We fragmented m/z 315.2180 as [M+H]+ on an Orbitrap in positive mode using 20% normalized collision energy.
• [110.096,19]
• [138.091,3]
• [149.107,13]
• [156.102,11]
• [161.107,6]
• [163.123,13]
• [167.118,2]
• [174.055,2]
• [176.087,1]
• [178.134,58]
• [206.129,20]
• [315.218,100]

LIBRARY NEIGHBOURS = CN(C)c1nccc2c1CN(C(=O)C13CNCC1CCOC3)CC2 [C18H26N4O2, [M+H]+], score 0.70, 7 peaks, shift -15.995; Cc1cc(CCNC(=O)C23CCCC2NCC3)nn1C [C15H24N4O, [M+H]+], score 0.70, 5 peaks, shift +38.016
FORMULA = C18H26N4O
FRAGMENTS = 206.129 C11H16N3O+; 178.134 C10H16N3+; 163.123 C10H15N2+; 149.107 C9H13N2+; 110.096 C7H12N+
RDBE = 8
SMILES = CN(C)c1nccc2c1CN(C(=O)C13CCCC1NCC3)CC2
